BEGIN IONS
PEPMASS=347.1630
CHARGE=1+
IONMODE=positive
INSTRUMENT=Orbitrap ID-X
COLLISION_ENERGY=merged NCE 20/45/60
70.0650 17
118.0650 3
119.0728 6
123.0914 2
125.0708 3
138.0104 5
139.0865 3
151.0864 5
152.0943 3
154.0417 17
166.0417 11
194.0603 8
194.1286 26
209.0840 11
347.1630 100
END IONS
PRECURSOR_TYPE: [M+H]+
Candidate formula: C18H23ClN4O
In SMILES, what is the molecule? CC(C)c1nc(=O)cc(CN2CCN(c3ccccc3Cl)CC2)[nH]1
